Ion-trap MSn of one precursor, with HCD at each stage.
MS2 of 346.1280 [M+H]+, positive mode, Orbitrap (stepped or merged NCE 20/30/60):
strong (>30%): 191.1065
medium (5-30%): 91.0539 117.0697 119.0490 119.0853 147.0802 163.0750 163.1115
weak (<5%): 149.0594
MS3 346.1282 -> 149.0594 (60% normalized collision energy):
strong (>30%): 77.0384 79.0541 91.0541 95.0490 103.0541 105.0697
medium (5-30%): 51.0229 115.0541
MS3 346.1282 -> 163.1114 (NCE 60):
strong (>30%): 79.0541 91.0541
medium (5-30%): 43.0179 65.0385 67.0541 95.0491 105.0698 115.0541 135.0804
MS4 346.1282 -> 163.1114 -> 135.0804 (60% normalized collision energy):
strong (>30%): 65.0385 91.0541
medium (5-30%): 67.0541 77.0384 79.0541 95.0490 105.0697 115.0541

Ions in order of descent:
C18H20NO6+ -(C9H11NO4)-> C9H9O2+
C18H20NO6+ -(C7H5NO5)-> C11H15O+ -(C2H4)-> C9H11O+
{"formula": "C18H19NO6", "smiles": "c1(C(=O)O)ccc(C(=O)NCc2cc3c(cc2OCC)CC(C)O3)o1"}
